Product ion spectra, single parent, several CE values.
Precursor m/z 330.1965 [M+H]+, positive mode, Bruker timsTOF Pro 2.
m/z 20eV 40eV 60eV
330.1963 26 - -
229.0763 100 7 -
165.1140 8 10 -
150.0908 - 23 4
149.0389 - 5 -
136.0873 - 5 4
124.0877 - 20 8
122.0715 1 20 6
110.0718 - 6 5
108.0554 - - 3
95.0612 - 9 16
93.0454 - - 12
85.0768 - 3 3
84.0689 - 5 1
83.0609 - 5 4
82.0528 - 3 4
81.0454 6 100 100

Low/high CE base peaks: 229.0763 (C8H13N4O2S+) / 81.0454 (C4H5N2+).
Which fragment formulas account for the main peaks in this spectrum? 229.0763 C8H13N4O2S+; 165.1140 C8H13N4+; 124.0877 C6H10N3+; 122.0715 C6H8N3+; 95.0612 C5H7N2+; 93.0454 C5H5N2+; 81.0454 C4H5N2+. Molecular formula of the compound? C14H27N5O2S. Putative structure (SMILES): CCCN(CCC)S(=O)(=O)N1CCN(Cc2ccn[nH]2)CC1.
